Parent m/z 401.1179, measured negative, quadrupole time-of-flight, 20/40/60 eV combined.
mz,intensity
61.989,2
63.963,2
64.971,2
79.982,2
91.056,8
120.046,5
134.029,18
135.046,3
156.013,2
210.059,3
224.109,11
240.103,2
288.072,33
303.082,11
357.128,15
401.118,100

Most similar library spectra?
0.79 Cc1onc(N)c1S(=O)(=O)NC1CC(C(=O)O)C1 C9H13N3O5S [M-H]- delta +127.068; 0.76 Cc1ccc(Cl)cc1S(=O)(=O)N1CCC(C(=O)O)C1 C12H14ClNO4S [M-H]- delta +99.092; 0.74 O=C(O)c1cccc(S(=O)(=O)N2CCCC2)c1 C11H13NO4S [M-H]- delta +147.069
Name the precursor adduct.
[M-H]-
Formulas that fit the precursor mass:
C20H22N2O5S (+0.6 ppm), C11H21F6N4O3P (-0.9 ppm), C29H16F2 (+7.9 ppm), C14H20FN6O5P (+8.7 ppm); 176 CHNOPSFCl formulas within 10 ppm
Neutral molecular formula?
C20H22N2O5S
Which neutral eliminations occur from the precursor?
CO2 (carbon dioxide) to 357.128
What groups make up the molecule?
carboxylic acid; amide; sulfonamide; benzene ring; pyrrolidine
Structure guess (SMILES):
c1ccc(C(=O)NCCc2ccc(C(=O)O)cc2)cc1S(=O)(=O)N1CCCC1
